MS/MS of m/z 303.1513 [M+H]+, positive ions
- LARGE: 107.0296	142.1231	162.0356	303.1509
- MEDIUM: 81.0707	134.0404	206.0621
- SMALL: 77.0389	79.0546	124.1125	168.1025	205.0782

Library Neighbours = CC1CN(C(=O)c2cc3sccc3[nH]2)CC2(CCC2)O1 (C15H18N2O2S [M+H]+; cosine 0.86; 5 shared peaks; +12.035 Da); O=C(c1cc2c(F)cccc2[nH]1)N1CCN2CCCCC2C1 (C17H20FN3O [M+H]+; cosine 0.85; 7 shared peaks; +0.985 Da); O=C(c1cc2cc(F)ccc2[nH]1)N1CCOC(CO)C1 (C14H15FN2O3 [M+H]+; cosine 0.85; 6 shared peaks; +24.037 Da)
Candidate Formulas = C18H23O2P (+1.5 ppm), C17H19FN2O2 (+3.2 ppm), C12H19F5N2O (+7.5 ppm), C15H27O2PS (-9.6 ppm); 32 CHNOPSFCl formulas within 10 ppm
Formula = C17H19FN2O2
Rdbe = 9
Smiles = O=C(c1cc2c(F)cccc2[nH]1)N1CCOC2CCCCC21
Instrument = Bruker timsTOF Pro 2
Collision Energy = 20/40/60 eV combined
Ccs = 170.0
